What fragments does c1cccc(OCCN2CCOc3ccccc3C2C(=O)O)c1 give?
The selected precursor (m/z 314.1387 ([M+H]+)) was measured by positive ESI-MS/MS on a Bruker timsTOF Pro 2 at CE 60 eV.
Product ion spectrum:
77.040 : 58% "C6H5+";
90.048 : 10% "C7H6+";
91.055 : 100% "C7H7+";
93.071 : 10% "C7H9+";
103.055 : 20% "C8H7+";
105.071 : 16% "C8H9+";
118.042 : 67% "C8H6O+";
119.050 : 61% "C8H7O+";
120.045 : 7% "C7H6NO+";
121.065 : 12% "C8H9O+";
131.050 : 10% "C9H7O+";
146.061 : 10% "C9H8NO+";
146.097 : 9% "C10H12N+";
147.068 : 9% "C9H9NO+";
148.076 : 10% "C9H10NO+";
174.092 : 8% "C11H12NO+"
